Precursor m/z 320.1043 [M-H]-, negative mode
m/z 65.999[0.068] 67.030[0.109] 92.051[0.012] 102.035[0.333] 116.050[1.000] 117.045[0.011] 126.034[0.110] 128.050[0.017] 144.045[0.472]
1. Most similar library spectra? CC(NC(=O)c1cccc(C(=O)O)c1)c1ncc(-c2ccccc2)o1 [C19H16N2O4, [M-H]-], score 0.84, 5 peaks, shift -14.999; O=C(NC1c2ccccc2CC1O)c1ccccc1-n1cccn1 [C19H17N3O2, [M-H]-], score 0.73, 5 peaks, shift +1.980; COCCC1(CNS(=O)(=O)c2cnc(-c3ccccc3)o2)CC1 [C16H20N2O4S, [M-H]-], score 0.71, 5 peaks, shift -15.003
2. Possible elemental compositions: C18H15N3O3 (+0.7 ppm), C8H21FN3O7P (+4.6 ppm), C13H24ClN3S2 (+4.9 ppm); 53 CHNOPSFCl formulas within 10 ppm
3. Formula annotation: C18H15N3O3
4. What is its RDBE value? 13
5. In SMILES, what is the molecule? O=C(O)c1ccc(C(=O)NCc2ccccc2-n2cccn2)cc1
6. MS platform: Bruker timsTOF Pro 2
7. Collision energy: 60 eV
8. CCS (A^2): 189.0
